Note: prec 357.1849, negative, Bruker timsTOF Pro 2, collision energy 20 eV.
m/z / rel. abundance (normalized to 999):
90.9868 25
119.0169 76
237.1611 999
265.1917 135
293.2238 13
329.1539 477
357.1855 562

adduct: [M-H]-
neutral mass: 358.1926
precursor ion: C17H29N2O4S-
fragments: 329.1539 C15H25N2O4S-, 265.1917 C15H25N2O2-, 237.1611 C13H21N2O2-
neutral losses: C2H4 (ethylene) to 329.1539
formula: C17H30N2O4S
rdbe: 4
groups: amide; sulfone
smiles: CCCC(=O)NCC1CCC(CNC(=O)C2CCCS2(=O)=O)CC1
